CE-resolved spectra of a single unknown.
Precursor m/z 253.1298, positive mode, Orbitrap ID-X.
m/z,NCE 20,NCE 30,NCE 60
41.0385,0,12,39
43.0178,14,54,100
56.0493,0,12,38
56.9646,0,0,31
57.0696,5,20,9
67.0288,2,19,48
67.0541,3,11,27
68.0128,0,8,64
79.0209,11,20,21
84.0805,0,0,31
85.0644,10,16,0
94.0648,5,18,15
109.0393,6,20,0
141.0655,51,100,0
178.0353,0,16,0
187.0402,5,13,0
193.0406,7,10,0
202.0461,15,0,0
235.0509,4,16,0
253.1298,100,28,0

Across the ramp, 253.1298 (C11H17N4O3+) is the base peak at the low end and 43.0178 (C2H3O+) at the high end.
Question: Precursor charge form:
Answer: [M+H]+
Question: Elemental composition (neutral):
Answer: C11H16N4O3
Question: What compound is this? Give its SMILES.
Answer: CC1(Cn2cc(C(=O)NC3COC3)nn2)COC1
